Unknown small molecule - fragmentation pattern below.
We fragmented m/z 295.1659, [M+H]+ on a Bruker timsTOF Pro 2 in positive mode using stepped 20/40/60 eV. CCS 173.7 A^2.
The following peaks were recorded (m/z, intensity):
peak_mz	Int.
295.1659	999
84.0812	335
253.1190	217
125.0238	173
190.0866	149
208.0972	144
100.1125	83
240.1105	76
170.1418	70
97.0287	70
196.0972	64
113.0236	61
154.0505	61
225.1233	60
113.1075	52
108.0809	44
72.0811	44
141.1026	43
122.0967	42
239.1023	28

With [M+H]+ as the ion type, we get M = 295.1659 - 1.0073 = 294.1586.
Accurate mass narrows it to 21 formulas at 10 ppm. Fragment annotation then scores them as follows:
C8H22N8O2S -0.1 ppm, 83%
C15H22N2O4 +2.3 ppm, 100%
C13H24F2N2OS +3.0 ppm, 86%
C10H23ClN6O2 +5.2 ppm, 88%
With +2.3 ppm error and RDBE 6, C15H22N2O4 fits the fragments better than the alternatives.
Consistent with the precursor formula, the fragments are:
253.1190 C12H17N2O4+, loss of propene (C3H6)
208.0972 C11H14NO3+, loss of C4H9NO
190.0866 C11H12NO2+, loss of C4H11NO2
125.0238 C6H5O3+, loss of C9H18N2O
84.0812 C5H10N+, loss of C10H13NO4
Substructure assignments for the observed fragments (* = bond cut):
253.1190 *N1C(=O)CN(Cc2cc(=O)c(O)co2)CC1(C)C
208.0972 *CN(Cc1cc(=O)c(O)co1)CC(*)(C)C
125.0238 *Cc1cc(=O)c(O)co1
These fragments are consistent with 4-[(5-hydroxy-4-oxo-4H-pyran-2-yl)methyl]-6,6-dimethyl-1-(propan-2-yl)piperazin-2-one, C15H22N2O4 (CC(C)N1C(=O)CN(Cc2cc(=O)c(O)co2)CC1(C)C).
